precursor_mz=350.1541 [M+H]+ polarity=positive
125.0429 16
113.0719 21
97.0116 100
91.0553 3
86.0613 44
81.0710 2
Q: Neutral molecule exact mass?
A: 349.1460
Q: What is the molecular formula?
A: C17H23N3O3S
Q: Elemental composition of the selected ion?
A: C17H24N3O3S+
Q: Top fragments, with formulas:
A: 113.0719 C5H9N2O+; 97.0116 C5H5S+; 86.0613 C4H8NO+
Q: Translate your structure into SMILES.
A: CC(Cc1cccs1)C(=O)N1CCOCC1c1nnc(C(C)C)o1
Q: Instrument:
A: Bruker timsTOF Pro 2
Q: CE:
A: 60 eV
Q: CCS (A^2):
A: 176.8
